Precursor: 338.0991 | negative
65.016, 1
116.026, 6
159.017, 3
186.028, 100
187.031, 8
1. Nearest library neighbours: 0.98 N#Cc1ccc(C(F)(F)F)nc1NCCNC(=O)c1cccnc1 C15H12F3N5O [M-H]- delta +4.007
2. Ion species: [M-H]-
3. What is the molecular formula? C13H12F3N7O
4. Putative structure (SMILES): CCn1nncc1CNC(=O)c1cc2nccc(C(F)(F)F)n2n1
5. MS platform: Bruker timsTOF Pro 2
6. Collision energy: 40 eV
7. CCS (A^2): 175.1
